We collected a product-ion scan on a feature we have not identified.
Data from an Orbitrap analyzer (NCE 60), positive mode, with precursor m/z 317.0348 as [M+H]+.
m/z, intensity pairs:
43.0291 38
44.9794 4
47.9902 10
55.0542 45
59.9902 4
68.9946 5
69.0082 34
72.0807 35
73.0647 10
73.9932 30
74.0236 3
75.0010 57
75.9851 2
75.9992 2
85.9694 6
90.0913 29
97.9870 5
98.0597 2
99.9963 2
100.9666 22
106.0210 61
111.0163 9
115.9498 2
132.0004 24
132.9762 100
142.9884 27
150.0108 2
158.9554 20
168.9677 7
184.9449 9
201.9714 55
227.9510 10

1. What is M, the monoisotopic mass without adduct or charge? 316.0276
2. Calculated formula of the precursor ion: C8H12F3N4O2S2+
3. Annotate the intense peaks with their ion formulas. 201.9714 C3H3F3N3S2+, 72.0807 C4H10N+, 69.0082 C2HN2O+, 55.0542 C4H7+, 43.0291 CH3N2+
4. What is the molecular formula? C8H11F3N4O2S2
5. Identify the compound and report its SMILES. CC(CO)CNC(=O)Nc1nnc(SC(F)(F)F)s1
